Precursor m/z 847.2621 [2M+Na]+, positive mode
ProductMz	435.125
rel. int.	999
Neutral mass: 412.1358
Provide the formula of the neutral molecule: C18H19F3N4O4
Degree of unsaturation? 10
Instrument: Bruker timsTOF Pro 2
Which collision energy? 40 eV
Collision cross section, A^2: 255.8
